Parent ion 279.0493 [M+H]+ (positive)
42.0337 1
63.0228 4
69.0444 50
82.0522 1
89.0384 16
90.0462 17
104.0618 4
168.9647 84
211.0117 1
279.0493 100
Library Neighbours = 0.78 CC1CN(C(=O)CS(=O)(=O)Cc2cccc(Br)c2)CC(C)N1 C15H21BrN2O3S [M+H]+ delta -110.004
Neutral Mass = 278.0419
Formula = C13H15BrN2
Name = Heme Oxygenase-1-IN-1
Smiles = Brc1ccc(CCCCn2ccnc2)cc1
Instrument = Orbitrap ID-X, MSn scans merged into one pseudo-MS2
Collision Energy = merged NCE 15/20/40/60
